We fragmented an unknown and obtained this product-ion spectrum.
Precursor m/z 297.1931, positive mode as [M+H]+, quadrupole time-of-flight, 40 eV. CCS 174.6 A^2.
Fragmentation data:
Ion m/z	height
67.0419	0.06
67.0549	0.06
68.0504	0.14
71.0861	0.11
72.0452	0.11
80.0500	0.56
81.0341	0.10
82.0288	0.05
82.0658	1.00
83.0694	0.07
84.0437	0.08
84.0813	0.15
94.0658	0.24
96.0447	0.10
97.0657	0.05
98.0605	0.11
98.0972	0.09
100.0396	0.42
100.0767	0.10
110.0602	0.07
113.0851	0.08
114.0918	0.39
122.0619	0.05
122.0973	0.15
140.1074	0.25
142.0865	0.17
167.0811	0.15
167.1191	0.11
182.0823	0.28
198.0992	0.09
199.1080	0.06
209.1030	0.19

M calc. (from [M+H]+): 297.1931 - 1.0073 = 296.1858 Da
A 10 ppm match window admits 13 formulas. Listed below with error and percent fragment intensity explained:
C14H24N4O3 +3.3 ppm, 99%
C12H21FN8 -5.1 ppm, 72%
C8H25N8O2P +6.8 ppm, 74%
C9H22F2N8O -8.9 ppm, 62%
We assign C14H24N4O3, which fits the MS/MS peaks best (+3.3 ppm; RDBE = 5).
Annotated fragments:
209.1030 C9H13N4O2+, loss of C5H12O
142.0865 C7H12NO2+, loss of C7H13N3O
114.0918 C6H12NO+, loss of C8H13N3O2
100.0396 C4H6NO2+, loss of C10H19N3O
94.0658 C6H8N+, loss of C8H17N3O3
82.0658 C5H8N+, loss of C9H17N3O3
80.0500 C5H6N+, loss of C9H19N3O3
These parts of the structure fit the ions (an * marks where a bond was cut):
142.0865 *CC1CC(OC)CN1C(*)=O
114.0918 *CC1CC(OC)CN1*
It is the C14H24N4O3 compound drawn as COC1CC(CO)N(C(=O)c2cn(CCC(C)C)nn2)C1.
